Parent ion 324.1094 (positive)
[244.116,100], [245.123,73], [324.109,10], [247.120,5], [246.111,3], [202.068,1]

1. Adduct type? [M+H]+
2. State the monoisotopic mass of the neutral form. 323.1014
3. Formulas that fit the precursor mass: C12H18FNO8 (+1.5 ppm), C16H21NO2S2 (+2.3 ppm), C9H18FN7OS2 (+7.1 ppm), C13H23ClNO4P (-9.9 ppm); 55 CHNOPSFCl formulas within 10 ppm
4. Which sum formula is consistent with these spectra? C16H21NO2S2
5. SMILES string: CC(C)c1ccc(-c2csc(C(C)(C)S(C)(=O)=O)n2)cc1
6. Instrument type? Bruker timsTOF Pro 2
7. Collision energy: 20 eV
8. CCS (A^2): 178.3
